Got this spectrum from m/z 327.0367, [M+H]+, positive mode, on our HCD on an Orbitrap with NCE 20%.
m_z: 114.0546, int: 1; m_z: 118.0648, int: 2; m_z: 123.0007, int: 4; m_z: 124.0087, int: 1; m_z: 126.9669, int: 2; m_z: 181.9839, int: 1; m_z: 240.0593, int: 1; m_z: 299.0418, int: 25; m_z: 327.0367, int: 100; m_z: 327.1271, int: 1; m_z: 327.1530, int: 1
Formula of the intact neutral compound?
C15H10N4OS2
What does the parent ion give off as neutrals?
CO (carbon monoxide) to 299.0418
Detected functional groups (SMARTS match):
benzene ring; thiophene
Elucidated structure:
c1cc(C)ccc1-c1nnc2sc(-c3cccs3)nn2c1=O
